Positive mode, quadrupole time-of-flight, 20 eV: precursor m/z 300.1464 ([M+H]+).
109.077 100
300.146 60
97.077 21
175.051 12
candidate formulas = C12H26FNO2S2 (+0.7 ppm), C15H17N5O2 (+3.0 ppm), C11H22FNO7 (+3.7 ppm), C7H22ClN9S (-5.4 ppm), C12H21N5O2S (-8.3 ppm); 26 CHNOPSFCl formulas within 10 ppm
formula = C15H17N5O2
precursor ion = C15H18N5O2+
fragments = 175.051 C9H7N2O2+, 109.077 C6H9N2+, 97.077 C5H9N2+
smiles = Cc1c(CNC(=O)c2ccc3c(c2)[nH]c(=O)n3C)cnn1C
